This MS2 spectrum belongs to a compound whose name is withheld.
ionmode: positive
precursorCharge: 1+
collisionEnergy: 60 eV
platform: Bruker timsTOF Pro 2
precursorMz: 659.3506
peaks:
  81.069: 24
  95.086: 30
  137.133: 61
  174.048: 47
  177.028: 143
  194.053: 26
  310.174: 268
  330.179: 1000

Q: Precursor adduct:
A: [2M+H]+
Q: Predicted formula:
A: C16H22F3N3O
Q: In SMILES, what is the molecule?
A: Cn1ncc(C(=O)N2CC3(C)CC2CC(C)(C)C3)c1C(F)(F)F
